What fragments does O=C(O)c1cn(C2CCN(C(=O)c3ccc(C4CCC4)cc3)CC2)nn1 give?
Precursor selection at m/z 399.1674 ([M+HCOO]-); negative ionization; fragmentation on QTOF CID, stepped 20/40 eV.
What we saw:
over 30%: m/z 309.171 [C18H21N4O-]
5 to 30%: m/z 253.134,253.129,227.116,227.122,225.101,353.164 [C19H21N4O3-],198.090,174.093 [C11H12NO-]
